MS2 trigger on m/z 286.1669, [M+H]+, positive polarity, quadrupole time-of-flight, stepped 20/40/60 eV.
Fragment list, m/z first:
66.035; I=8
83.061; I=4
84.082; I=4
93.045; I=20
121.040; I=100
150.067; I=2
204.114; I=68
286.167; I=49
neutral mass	285.1590
fragments	204.114 C11H14N3O+; 121.040 C6H5N2O+; 93.045 C5H5N2+
formula	C15H19N5O
groups	amide, piperidine, imidazole, pyrimidine
name	4-methyl-5-[3-(2-methyl-1H-imidazol-1-yl)piperidine-1-carbonyl]pyrimidine
smiles	Cc1ncncc1C(=O)N1CCCC(n2ccnc2C)C1
